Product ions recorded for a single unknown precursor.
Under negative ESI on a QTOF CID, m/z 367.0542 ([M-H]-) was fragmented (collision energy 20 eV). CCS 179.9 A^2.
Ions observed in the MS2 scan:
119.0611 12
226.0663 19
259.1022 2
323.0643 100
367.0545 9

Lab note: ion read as [M-H]-, so M = 367.0542 + 1.0073 = 368.0615 Da.
Taking C14H16N4O4S2 from the 174 candidates at 10 ppm (+0.5 ppm error, RDBE 9).
Top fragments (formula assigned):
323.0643 C13H15N4O2S2-, loss of carbon dioxide (CO2)
226.0663 C9H12N3O2S-, loss of C5H3NO2S
119.0611 C7H7N2-, loss of C7H8N2O4S2
Which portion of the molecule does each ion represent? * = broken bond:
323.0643 *c1cccnc1N1CCN(S(=O)(=O)c2csc(C)n2)CC1
226.0663 *c1cccnc1N1CCN(S(*)(=O)=O)CC1
The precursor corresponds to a C14H16N4O4S2 species with structure C1CN(S(=O)(=O)c2csc(C)n2)CCN1c1ncccc1C(=O)O.
